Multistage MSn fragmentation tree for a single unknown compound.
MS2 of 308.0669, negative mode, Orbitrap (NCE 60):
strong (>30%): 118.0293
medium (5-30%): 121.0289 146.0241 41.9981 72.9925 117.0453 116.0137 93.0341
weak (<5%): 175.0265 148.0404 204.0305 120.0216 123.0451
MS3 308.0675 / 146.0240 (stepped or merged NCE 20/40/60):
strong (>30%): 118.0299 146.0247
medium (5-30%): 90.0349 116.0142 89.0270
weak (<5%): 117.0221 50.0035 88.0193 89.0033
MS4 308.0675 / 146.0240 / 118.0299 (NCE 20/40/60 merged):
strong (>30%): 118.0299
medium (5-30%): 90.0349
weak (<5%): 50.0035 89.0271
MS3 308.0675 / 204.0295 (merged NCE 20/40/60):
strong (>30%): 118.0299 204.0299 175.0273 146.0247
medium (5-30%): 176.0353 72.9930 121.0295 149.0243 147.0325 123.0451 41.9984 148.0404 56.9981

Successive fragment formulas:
C16H10N3O4-, minus C8H6N2O2 gives C8H4NO2-, minus CO gives C7H4NO-
How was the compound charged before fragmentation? [M-H]-
Suggest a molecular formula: C16H11N3O4
Identified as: N-[3-(PYRIDIN-2-YL)-1,2-OXAZOL-5-YL]-2H-1,3-BENZODIOXOLE-5-CARBOXAMIDE
SMILES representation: O=C(Nc1cc(-c2ccccn2)no1)c1ccc2c(c1)OCO2
